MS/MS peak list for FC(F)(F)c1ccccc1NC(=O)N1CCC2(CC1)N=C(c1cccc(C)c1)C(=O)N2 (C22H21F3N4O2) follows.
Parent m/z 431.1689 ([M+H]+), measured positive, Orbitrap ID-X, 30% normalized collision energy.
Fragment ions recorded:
major [30-100%]: m/z 270.1236
moderate [5-30%]: m/z 125.0709 / 198.0913 / 227.1179 / 242.0923 / 242.1283 / 244.1444
minor [0-5%]: m/z 187.1229
